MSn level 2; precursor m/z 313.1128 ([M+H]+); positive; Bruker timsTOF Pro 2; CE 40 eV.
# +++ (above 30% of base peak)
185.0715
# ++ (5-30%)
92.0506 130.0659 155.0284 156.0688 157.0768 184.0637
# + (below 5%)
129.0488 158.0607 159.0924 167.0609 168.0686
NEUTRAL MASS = 312.1045
PRECURSOR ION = C16H17N4OS+
FRAGMENTS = 185.0715 C11H9N2O+, 184.0637 C11H8N2O+, 157.0768 C10H9N2+, 155.0284 C6H7N2OS+, 92.0506 C6H6N+
FORMULA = C16H16N4OS
RDBE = 11
GROUPS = amide; pyridine; thiazole
SMILES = CCc1cnc(NC(=O)c2cccn2Cc2ccncc2)s1
NAME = N-(5-ethyl-1,3-thiazol-2-yl)-1-[(pyridin-4-yl)methyl]-1H-pyrrole-2-carboxamide
